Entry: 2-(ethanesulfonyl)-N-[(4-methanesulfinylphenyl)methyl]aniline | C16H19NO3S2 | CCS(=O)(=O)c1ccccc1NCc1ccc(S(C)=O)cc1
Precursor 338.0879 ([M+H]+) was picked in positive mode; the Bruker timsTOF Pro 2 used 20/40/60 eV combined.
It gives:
77.039 90 | 107.050 999 | 137.042 59 | 153.037 588
180.081 63 | 181.088 46 | 228.084 161 | 245.087 140
Ion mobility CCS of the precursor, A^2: 165.1
